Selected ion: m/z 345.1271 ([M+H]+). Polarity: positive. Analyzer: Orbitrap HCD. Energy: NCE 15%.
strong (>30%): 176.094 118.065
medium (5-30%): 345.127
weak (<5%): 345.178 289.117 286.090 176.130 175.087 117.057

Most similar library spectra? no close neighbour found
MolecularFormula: C18H20N2O3S
Neutral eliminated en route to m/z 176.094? C8H9O2S
Tentative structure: CNC(=O)C1Cc2ccccc2N1S(=O)(=O)c1ccc(C)cc1C
